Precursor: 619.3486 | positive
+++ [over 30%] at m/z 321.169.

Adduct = [2M+Na]+
Formula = C17H22N4O
Precursor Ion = C34H44N8NaO2+
Fragments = 321.169 C17H22N4NaO+
Instrument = Bruker timsTOF Pro 2
Collision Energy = 20/40/60 eV combined
Ccs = 255.7
